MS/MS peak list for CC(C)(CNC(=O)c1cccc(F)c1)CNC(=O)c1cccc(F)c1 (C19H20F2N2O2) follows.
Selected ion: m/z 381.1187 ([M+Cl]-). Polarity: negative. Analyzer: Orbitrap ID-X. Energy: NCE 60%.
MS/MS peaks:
41.998 100
95.030 49
138.035 37
345.141 24
